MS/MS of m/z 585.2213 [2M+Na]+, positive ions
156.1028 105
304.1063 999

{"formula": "C16H15N3O2", "fragments": "304.1063 C16H15N3NaO2+", "smiles": "Cc1cn(-c2ccccc2)nc1NC(=O)c1ccc(C)o1", "instrument": "Bruker timsTOF Pro 2", "collision_energy": "60 eV", "ccs": "231.8"}
